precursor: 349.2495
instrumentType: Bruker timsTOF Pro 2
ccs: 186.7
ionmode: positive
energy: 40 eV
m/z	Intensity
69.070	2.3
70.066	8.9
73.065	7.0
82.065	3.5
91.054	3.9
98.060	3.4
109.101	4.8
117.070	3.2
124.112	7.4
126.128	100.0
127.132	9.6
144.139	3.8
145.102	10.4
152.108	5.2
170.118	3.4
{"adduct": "[M+H]+", "formula": "C20H32N2O3", "smiles": "CC(O)CC(CNC(=O)N1CC(C)(C)OC(C)(C)C1)c1ccccc1"}
